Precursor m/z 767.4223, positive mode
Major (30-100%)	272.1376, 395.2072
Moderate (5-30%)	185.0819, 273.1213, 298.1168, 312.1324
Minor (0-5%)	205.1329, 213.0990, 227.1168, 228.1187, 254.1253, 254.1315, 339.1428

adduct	[2M+Na]+
formula	C20H28N4O3
rdbe	9
smiles	CCc1ccccc1NC(=O)CN(C)CC(=O)Nc1cc(C(C)(C)C)no1
instrument	Bruker timsTOF Pro 2
collision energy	60 eV
ccs	273.6
